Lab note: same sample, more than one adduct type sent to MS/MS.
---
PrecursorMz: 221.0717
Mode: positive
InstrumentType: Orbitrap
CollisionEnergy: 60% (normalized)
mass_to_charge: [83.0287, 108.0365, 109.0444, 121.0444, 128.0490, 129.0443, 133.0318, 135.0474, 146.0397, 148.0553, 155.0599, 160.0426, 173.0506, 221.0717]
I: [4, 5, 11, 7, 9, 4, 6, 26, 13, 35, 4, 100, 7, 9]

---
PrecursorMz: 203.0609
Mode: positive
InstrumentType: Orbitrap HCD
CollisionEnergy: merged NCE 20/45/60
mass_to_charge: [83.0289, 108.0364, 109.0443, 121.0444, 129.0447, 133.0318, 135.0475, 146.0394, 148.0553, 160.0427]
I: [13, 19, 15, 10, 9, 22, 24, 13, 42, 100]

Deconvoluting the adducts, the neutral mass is 220.0644 from 221.0717 as [M+H]+; 220.0642 from 203.0609 as [M+H-H2O]+.
{"formula": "C11H9FN2O2", "fragments": "from the [M+H-H2O]+ precursor, 160.0427 C9H5FN2+, 146.0394 C9H5FN+, 109.0443 C7H6F+, 108.0364 C7H5F+", "smiles": "Cc1cc(F)ccc1-n1ccc(C(=O)O)n1"}
